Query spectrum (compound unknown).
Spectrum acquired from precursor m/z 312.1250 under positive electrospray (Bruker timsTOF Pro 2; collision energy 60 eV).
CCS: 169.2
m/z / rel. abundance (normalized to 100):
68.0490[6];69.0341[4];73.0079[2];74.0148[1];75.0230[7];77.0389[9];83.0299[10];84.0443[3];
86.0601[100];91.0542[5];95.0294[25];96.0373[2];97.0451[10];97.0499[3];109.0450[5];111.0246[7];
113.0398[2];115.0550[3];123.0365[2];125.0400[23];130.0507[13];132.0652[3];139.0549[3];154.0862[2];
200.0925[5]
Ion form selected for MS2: [M+H]+
Anyone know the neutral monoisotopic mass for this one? 311.1169
Parent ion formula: C15H19FNO5+
Fragment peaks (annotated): 130.0507 C5H8NO3+, 125.0400 C7H6FO+, 111.0246 C6H4FO+, 97.0451 C6H6F+, 95.0294 C6H4F+, 86.0601 C4H8NO+, 83.0299 C5H4F+, 77.0389 C6H5+
Precursor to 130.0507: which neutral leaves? C10H11FO2
What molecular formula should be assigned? C15H18FNO5
Identify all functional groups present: carboxylic acid; amide; benzene ring; morpholine; aryl fluoride
Compound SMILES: O=C(O)C1COCCN1C(=O)CCCOc1ccccc1F
